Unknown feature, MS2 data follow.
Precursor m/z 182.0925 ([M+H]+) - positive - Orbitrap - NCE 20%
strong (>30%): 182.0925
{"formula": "C8H11N3O2", "smiles": "Cn1nnc2c1CC(C(=O)O)CC2"}
